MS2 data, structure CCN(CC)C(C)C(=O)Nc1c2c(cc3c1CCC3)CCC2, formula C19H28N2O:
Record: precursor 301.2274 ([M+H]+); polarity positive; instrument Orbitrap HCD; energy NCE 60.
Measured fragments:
strong (>30%): 100.112
medium (5-30%): 72.080 86.096
weak (<5%): 44.049
